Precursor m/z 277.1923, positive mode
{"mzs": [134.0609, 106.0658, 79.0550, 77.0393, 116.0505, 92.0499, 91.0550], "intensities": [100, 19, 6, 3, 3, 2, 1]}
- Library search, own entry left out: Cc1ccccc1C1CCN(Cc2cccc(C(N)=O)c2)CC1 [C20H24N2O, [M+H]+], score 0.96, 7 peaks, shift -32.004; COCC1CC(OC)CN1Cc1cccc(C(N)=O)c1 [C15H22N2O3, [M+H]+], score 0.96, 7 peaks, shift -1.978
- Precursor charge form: [M+H]+
- Which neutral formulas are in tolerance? C14H29O3P (-1.5 ppm), C9H24N8S (+2.0 ppm), C16H24N2O2 (+4.5 ppm); 8 CHNOPSFCl formulas within 10 ppm
- Best-fit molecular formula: C16H24N2O2
- Main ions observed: 134.0609 C8H8NO+, 106.0658 C7H8N+, 79.0550 C6H7+
- Name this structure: 3-({[(1-hydroxycycloheptyl)methyl]amino}methyl)benzamide
- Structure, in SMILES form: NC(=O)c1cccc(CNCC2(O)CCCCCC2)c1
- Instrument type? Bruker timsTOF Pro 2
- Which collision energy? 40 eV
- CCS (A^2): 172.4
